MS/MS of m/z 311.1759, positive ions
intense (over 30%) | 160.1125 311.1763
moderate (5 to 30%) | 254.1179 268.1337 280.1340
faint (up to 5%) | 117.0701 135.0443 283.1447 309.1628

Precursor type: [M+H]+. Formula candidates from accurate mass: C11H24ClFN6O (+0.7 ppm), C10H24FN6O2P (+1.2 ppm), C19H22N2O2 (+1.6 ppm), C17H21F3N2 (+9.5 ppm); 25 CHNOPSFCl formulas within 10 ppm. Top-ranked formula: C19H22N2O2. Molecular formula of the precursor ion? C19H23N2O2+. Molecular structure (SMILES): CN1CCC(NCc2ccc(C(=O)O)cc2)C1c1ccccc1. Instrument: Bruker timsTOF Pro 2. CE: 20 eV. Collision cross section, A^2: 176.2.
